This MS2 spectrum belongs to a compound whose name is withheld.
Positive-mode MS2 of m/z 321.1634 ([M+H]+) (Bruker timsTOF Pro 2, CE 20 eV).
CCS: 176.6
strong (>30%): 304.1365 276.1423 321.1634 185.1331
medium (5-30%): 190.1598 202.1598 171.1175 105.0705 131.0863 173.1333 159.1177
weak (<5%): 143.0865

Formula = C17H24N2O2S
Smiles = Cc1cccc(C2CCCCCN2C(=O)CSCC(N)=O)c1
